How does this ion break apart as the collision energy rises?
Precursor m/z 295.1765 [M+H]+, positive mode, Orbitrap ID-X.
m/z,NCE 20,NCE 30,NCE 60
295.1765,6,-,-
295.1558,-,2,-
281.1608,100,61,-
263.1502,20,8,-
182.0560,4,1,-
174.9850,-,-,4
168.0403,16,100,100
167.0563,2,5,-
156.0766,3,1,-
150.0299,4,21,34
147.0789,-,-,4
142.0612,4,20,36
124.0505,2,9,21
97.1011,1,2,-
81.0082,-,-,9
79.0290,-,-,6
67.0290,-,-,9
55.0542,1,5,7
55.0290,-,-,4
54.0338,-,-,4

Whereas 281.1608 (C13H21N4O3+) is the most intense fragment under gentle conditions, 168.0403 (C6H6N3O3+) prevails under harsh ones.
Fragment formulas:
281.1608 C13H21N4O3+, 263.1502 C13H19N4O2+, 168.0403 C6H6N3O3+, 150.0299 C6H4N3O2+, 142.0612 C5H8N3O2+, 124.0505 C5H6N3O+
What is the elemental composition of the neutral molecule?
C14H22N4O3
Proposed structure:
COC(=O)c1cc(NC(=O)NCC2(C(C)C)CC2)n(C)n1
